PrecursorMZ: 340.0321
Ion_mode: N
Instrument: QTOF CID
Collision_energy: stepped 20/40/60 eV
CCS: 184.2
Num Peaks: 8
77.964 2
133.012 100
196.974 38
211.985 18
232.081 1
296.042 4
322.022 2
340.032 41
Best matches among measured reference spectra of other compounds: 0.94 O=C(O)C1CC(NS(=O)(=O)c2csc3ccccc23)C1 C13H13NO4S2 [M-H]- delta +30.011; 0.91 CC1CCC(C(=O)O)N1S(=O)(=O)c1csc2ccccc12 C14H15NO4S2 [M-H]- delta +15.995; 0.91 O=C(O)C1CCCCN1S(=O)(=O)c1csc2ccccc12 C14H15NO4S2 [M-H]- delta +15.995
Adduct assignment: [M-H]-
Give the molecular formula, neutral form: C14H15NO5S2
Which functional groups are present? carboxylic acid; sulfonamide; benzene ring; thiophene
Write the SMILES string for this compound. c1cccc2c(S(=O)(=O)NC(C(=O)O)C3CCOC3)csc12
What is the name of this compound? 2-(1-benzothiophene-3-sulfonamido)-2-(oxolan-3-yl)acetic acid
